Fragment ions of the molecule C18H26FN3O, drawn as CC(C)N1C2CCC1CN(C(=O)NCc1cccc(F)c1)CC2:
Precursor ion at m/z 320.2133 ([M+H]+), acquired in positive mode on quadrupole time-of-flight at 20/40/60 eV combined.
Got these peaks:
>30%: 153.103 / 320.214
5-30%: 81.070 / 97.040 / 109.045 / 110.097 / 169.170 / 195.150
CCS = 172.2
